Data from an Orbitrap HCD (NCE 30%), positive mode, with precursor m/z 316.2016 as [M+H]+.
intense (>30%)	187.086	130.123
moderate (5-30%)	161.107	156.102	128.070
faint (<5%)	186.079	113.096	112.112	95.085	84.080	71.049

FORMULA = C18H25N3O2
SMILES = N(C(=O)N1CCCCC1CCO)c1cn(CC)c2ccccc12
NAME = N-(1-ethyl-1H-indol-3-yl)-2-(2-hydroxyethyl)piperidine-1-carboxamide
